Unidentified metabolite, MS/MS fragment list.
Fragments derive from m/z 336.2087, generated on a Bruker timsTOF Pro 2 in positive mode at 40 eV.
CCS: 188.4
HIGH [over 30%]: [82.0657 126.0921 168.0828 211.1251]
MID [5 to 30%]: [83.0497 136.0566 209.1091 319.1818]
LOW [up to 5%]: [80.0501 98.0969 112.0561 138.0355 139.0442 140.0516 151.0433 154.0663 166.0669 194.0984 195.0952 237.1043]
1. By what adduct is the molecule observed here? [M+H]+
2. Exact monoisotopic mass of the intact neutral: 335.2009
3. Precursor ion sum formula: C18H27FN3O2+
4. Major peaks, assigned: 211.1251 C11H16FN2O+, 126.0921 C7H12NO+, 82.0657 C5H8N+
5. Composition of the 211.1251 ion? C11H16FN2O+
6. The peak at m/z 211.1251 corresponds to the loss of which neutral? C7H11NO
7. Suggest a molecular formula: C18H26FN3O2
8. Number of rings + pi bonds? 7
9. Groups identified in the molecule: amide, methoxy, secondary amine, aniline nitrogen, benzene ring, piperidine, piperazine
10. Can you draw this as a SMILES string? COc1cc(F)ccc1N1CCN(C(=O)CC2CCNCC2)CC1
